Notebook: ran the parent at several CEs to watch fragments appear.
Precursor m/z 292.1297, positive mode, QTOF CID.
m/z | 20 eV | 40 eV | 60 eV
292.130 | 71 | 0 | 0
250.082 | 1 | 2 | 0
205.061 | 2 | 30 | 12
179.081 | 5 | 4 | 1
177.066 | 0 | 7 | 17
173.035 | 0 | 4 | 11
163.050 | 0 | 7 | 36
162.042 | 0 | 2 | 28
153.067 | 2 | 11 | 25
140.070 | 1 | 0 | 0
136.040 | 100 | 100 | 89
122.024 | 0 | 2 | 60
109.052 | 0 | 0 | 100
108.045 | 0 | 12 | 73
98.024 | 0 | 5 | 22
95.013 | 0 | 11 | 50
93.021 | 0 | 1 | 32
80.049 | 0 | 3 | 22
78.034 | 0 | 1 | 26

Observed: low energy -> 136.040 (C7H6NO2+) base peak; high energy -> 109.052 (C6H7NO+) base peak.
Adduct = [M+H]+
Fragments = 205.061 C10H9N2O3+; 177.066 C9H9N2O2+; 173.035 C9H5N2O2+; 163.050 C8H7N2O2+; 162.042 C8H6N2O2+; 153.067 C7H9N2O2+; 136.040 C7H6NO2+; 122.024 C6H4NO2+
Formula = C14H17N3O4
Smiles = COc1ccc(C(=O)NC2CC(=O)N(C(C)C)C2=O)cn1
